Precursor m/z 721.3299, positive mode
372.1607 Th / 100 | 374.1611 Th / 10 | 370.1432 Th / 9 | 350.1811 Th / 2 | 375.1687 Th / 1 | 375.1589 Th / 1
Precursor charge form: [2M+Na]+
Suggest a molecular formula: C19H27NO3S
Instrument: Bruker timsTOF Pro 2
CE: 60 eV
Collision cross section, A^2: 264.6
